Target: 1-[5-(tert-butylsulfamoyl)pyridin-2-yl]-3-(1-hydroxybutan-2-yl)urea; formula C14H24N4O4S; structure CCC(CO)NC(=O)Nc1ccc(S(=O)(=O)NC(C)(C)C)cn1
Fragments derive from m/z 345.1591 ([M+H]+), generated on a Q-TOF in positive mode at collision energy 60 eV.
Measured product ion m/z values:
strong (>30%): 174.0344 94.0535 [C5H6N2+]
medium (5-30%): 93.0453 [C5H5N2+] 200.0135 157.0081 [C5H5N2O2S+]
weak (<5%): 78.0344 [C5H4N+] 111.0559 [C5H7N2O+] 120.0326 [C6H4N2O+]
CCS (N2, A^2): 187.3
